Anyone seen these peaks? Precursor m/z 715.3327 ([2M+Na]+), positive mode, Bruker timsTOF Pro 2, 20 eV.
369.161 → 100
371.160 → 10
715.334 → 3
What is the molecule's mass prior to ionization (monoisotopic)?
346.1715
Identify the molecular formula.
C19H26N2O2S
